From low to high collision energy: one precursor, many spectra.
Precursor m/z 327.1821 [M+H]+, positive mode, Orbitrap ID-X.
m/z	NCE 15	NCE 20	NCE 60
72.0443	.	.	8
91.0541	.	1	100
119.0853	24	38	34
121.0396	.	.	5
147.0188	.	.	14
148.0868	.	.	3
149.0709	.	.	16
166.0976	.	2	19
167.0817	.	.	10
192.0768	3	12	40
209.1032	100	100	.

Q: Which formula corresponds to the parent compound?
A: C18H22N4O2
Q: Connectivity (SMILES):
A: CN(C)C(=O)c1ccnc(NC(=O)NC(C)(C)c2ccccc2)c1
